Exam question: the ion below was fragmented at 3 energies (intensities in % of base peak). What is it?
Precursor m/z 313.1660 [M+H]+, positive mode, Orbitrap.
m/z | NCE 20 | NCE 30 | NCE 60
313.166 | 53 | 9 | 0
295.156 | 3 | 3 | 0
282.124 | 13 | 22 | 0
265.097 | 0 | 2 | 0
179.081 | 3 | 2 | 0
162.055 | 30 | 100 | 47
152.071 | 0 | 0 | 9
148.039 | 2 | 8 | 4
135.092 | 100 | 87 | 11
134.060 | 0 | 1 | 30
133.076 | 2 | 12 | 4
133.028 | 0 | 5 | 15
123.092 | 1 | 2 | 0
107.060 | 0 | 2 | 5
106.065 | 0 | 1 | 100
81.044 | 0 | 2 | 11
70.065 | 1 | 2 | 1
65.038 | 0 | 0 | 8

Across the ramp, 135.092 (C8H11N2+) is the base peak at the low end and 106.065 (C7H8N+) at the high end.
FRAGMENTS	282.124 C16H16N3O2+, 162.055 C9H8NO2+, 135.092 C8H11N2+, 134.060 C8H8NO+, 133.076 C8H9N2+, 133.028 C8H5O2+, 106.065 C7H8N+, 81.044 C4H5N2+
FORMULA	C17H20N4O2
SMILES	CNC(=O)c1cccc(C(=O)N2CCCCC2c2ccn[nH]2)c1
